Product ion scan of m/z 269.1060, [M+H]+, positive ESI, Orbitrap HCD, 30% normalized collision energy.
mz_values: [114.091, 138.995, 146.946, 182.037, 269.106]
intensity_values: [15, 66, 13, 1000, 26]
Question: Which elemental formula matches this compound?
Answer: C13H17ClN2O2
Question: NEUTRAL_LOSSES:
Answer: C4H9NO (morpholine) to 182.037
Question: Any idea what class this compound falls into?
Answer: Benzoic acids and derivatives
Question: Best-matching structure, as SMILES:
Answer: O=C(NCCN1CCOCC1)c1ccc(Cl)cc1
Question: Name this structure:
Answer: moclobemide
